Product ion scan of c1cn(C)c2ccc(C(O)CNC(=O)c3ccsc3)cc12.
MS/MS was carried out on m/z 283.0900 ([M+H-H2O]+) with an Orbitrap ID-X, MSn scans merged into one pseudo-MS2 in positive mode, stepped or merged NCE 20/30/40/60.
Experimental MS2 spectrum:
Product m/z & intensity & annotation \\
73.0105 & 3 &  \\
82.9949 & 18 & C4H3S+ \\
110.9897 & 100 & C5H3OS+ \\
115.0541 & 8 & C9H7+ \\
152.0163 & 6 & C7H6NOS+ \\
156.0806 & 8 & C11H10N+ \\
185.0710 & 4 & C11H9N2O+ \\
223.0451 & 2 &  \\
240.0842 & 4 &  \\
254.0635 & 3 & C15H12NOS+ \\
266.0635 & 8 & C16H12NOS+ \\
283.0900 & 19 & C16H15N2OS+ \\
